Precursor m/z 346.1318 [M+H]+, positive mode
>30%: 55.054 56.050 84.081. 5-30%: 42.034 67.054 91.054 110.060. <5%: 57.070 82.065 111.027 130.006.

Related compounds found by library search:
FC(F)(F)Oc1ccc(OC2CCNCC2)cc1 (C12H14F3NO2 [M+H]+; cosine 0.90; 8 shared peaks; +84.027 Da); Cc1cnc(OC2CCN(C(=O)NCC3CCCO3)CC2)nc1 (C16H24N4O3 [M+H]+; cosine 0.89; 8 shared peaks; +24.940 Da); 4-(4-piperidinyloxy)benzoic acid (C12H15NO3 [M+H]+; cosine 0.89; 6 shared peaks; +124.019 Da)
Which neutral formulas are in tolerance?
C18H20ClN3O2 (+0.3 ppm), C16H24FNO2S2 (+3.7 ppm), C8H21ClFN9OS (-5.0 ppm); 31 CHNOPSFCl formulas within 5 ppm
Candidate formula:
C18H20ClN3O2
Which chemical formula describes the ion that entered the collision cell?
C18H21ClN3O2+
Diagnostic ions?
91.054 = benzyl/tropylium; 84.081 = tetrahydropyridinium (piperidine type)
Which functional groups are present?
urea; benzene ring; pyridine; piperidine; aryl chloride
Translate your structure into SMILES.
O=C(NCc1ccccc1)N1CCC(Oc2ncccc2Cl)CC1
MS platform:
Orbitrap ID-X
Which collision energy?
60% (normalized)
